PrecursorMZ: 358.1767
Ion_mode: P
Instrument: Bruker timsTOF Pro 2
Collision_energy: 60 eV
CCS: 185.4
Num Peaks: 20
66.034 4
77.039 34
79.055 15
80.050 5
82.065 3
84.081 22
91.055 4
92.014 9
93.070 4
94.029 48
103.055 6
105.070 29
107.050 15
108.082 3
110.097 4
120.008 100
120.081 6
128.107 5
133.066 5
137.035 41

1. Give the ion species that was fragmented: [M+H]+
2. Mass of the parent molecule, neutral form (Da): 357.1689
3. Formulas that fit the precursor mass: C10H25FN7O4P (+1.3 ppm), C19H23N3O4 (+1.6 ppm), C17H28FN3S2 (-4.0 ppm), C16H33ClFNS2 (-9.2 ppm), C16H33Cl2NOS (+9.6 ppm); 55 CHNOPSFCl formulas within 10 ppm
4. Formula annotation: C19H23N3O4
5. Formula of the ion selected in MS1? C19H24N3O4+
6. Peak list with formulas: 137.035 C6H5N2O2+, 120.008 C6H2NO2+, 105.070 C8H9+, 94.029 C5H4NO+, 77.039 C6H5+
7. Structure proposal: CC1(C)CN(C(=O)c2cc(C(N)=O)c[nH]2)CC(COc2ccccc2)O1
